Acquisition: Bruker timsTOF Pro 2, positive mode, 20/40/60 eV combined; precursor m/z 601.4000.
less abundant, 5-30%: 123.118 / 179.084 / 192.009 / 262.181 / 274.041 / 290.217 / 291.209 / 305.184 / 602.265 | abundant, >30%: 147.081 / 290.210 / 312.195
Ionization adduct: [2M+Na]+
Empirical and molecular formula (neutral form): C18H27NO2
Identify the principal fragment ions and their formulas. 262.181 C16H24NO2+; 147.081 C10H11O+
SMILES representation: Cc1cc(C)c(C(=O)NCC2CCCC(CO)C2)c(C)c1
